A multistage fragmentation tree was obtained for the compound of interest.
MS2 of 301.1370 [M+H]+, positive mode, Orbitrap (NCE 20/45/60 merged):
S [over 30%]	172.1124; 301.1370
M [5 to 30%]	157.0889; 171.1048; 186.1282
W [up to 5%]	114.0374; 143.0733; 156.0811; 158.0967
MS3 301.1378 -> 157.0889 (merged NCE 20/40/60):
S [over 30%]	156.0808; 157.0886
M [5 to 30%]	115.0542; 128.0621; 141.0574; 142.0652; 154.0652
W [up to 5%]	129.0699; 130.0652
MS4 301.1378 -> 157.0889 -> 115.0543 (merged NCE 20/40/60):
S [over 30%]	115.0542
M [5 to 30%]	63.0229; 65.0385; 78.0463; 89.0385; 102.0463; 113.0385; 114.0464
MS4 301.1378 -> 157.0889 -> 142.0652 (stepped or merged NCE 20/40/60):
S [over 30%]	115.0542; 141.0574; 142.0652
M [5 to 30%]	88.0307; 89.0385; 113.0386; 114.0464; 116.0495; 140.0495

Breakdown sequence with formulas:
C17H21N2OS+ -(C6H10NOS)-> C11H11N+ -(C2H4N)-> C9H7+
C17H21N2OS+ -(C6H10NOS)-> C11H11N+ -(CH3)-> C10H8N+
Question: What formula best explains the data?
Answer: C17H20N2OS
Question: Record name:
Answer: 6-ETHYL-2-METHYL-4-(THIOMORPHOLINE-4-CARBONYL)QUINOLINE
Question: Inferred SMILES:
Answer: CCc1ccc2nc(C)cc(C(=O)N3CCSCC3)c2c1
